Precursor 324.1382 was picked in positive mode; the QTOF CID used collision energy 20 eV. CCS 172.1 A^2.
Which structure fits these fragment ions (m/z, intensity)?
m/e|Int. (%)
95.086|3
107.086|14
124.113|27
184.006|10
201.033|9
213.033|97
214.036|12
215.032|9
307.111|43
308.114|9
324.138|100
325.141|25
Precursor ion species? [M+H]+. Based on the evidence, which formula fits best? C15H21N3O3S. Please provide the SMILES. C(N)(=O)c1cccc(S(=O)(=O)N2CC3CCC2(CN)CC3)c1. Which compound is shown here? 3-{[1-(aminomethyl)-2-azabicyclo[2.2.2]octan-2-yl]sulfonyl}benzamide.
